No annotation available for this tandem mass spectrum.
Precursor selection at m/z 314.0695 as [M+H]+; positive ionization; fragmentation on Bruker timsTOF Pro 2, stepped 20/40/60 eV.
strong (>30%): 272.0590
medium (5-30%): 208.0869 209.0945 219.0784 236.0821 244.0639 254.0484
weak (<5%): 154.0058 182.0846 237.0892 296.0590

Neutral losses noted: C2H2O (ketene) to 272.0590. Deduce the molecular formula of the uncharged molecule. C16H12ClN3O2. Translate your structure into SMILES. C(C)(=O)Nc1cc(Cl)ccc1-c1nc2ccccc2nc1O.
